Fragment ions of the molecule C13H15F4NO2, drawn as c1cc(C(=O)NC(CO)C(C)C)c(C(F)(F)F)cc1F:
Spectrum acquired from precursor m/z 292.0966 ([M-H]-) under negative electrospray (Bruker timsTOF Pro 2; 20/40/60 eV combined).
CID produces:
- 30-100%: 128.0714 [C6H10NO2-], 163.0186, 292.0975 [C13H14F4NO2-]
- 5-30%: 116.9970, 143.0131
